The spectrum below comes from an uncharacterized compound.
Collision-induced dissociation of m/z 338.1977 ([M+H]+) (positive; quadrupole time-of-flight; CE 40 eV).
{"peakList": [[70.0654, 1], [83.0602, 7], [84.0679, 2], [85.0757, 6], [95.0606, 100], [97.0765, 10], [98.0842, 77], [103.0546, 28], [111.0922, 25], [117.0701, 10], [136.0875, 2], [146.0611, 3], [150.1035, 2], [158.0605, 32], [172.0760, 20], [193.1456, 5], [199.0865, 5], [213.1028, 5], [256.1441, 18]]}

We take [M+H]+, so the intact neutral weighs 338.1977 - 1.0073 = 337.1904 Da.
Filtering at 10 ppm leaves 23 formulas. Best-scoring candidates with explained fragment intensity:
C19H23N5O +0.5 ppm, 100%
C16H24FN5O2 -2.9 ppm, 92%
C17H28N3O2P -4.4 ppm, 92%
C16H27N5OS -9.5 ppm, 92%
With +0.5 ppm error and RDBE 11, C19H23N5O fits the fragments better than the alternatives.
Fragment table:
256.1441 C15H18N3O+, loss of C4H6N2
172.0760 C11H10NO+, loss of C8H14N4
158.0605 C10H8NO+, loss of C9H16N4
111.0922 C6H11N2+, loss of C13H13N3O
98.0842 C5H10N2+, loss of C14H14N3O
97.0765 C5H9N2+, loss of C14H15N3O
95.0606 C5H7N2+, loss of C14H17N3O
85.0757 C4H9N2+, loss of C15H15N3O
83.0602 C4H7N2+, loss of C15H17N3O
Fragment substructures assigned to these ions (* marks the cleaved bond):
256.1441 *CN1CCN(Cc2ncc(-c3ccccc3)o2)CC1
158.0605 *Cc1ncc(-c2ccccc2)o1
111.0922 *CN1CCN(C*)CC1
97.0765 *Cc1nccn1C
We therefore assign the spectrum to Cn1ccnc1CN1CCN(Cc2ncc(-c3ccccc3)o2)CC1, a compound of formula C19H23N5O.
